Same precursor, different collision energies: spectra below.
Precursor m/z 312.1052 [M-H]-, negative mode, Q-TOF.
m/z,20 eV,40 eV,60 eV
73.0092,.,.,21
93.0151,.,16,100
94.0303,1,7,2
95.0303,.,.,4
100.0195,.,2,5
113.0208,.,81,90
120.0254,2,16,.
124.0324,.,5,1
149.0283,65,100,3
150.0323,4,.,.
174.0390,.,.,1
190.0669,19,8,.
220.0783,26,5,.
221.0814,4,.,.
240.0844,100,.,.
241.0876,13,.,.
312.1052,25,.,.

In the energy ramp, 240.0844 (C12H12F2NO2-) starts as the base peak and 93.0151 (C6H2F-) ends as it.
- Annotate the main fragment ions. 240.0844 C12H12F2NO2-, 220.0783 C12H11FNO2-, 190.0669 C11H9FNO-, 149.0283 C8H4FNO-, 120.0254 C7H3FN-, 113.0208 C6H3F2-, 93.0151 C6H2F-
- Candidate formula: C15H17F2NO4
- Any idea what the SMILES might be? O=C(O)CCN(Cc1cccc(F)c1F)C(=O)C1CCCO1
